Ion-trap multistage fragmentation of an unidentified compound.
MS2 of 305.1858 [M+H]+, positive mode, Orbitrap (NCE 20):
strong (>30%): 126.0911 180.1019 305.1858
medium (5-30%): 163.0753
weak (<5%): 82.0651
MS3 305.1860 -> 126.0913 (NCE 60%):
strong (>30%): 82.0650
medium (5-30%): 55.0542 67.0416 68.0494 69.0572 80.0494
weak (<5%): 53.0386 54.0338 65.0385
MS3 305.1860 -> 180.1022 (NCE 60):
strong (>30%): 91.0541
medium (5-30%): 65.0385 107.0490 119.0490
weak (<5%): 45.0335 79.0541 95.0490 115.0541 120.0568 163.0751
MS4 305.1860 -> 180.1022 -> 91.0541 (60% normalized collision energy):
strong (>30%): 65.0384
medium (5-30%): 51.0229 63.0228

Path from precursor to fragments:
C17H25N2O3+ -(C10H13NO2)-> C7H12NO+
C17H25N2O3+ -(C7H11NO)-> C10H14NO2+ -(C3H7NO2)-> C7H7+
Chemical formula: C17H24N2O3. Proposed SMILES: O=C(CCC1CCNC1)NCCc1ccc2c(c1)OCCO2.
